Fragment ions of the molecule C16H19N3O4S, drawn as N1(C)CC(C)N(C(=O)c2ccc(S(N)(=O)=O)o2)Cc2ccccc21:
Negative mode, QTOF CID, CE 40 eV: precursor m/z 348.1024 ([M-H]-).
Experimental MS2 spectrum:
(77.966;100);
(348.103;63);
(269.130;32);
(150.055;14);
(79.981;9);
(270.128;6);
(229.098;4);
(122.060;3);
(241.135;3);
(110.024;3);
(267.114;3);
(106.065;3);
(201.103;2)
Collision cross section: 181.9
